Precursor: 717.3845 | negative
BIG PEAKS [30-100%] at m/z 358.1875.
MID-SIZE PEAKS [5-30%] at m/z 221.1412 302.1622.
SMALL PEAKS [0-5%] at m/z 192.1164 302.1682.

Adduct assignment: [2M-H]-. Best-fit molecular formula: C18H25N5O3. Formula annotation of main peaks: 358.1875 C18H24N5O3-; 302.1622 C15H20N5O2-; 221.1412 C11H17N4O-. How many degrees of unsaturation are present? 9. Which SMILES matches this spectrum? CCc1nc(C(=O)N2CC(c3nc(COC)n[nH]3)C(C3CC3)C2)c(C)o1. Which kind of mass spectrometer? Bruker timsTOF Pro 2. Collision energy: 60 eV. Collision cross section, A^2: 265.6.
